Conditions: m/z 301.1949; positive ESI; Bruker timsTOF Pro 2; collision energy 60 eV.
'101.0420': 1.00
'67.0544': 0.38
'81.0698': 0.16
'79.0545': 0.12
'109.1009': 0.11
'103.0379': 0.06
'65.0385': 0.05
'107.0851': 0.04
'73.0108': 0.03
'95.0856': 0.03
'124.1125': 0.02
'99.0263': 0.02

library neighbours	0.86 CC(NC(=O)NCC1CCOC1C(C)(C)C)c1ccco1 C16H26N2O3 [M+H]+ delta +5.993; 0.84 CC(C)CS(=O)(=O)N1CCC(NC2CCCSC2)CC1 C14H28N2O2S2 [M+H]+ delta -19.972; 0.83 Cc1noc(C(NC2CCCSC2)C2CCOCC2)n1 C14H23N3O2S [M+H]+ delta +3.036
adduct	[M+H]+
candidate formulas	C15H25F5 (-0.1 ppm), C15H28N2O2S (+1.6 ppm), C17H26F2O2 (-8.2 ppm); 14 CHNOPSFCl formulas within 10 ppm
formula	C15H28N2O2S
fragments	109.1009 C8H13+, 101.0420 C5H9S+, 81.0698 C6H9+, 79.0545 C6H7+, 67.0544 C5H7+
smiles	COCCC1(CNC(=O)NCC2CCCS2)CCCC1
